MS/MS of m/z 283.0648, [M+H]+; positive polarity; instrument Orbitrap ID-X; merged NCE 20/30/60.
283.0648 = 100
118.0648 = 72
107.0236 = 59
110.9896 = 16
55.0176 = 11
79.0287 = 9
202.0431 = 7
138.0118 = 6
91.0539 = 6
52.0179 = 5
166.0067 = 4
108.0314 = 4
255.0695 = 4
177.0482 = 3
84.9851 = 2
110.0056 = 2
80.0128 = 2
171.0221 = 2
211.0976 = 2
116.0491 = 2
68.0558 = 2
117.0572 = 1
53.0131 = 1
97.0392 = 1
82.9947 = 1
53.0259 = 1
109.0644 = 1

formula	C14H10N4OS
smiles	Cc1ccc(-c2nnc3sc(-c4ccco4)nn23)cc1
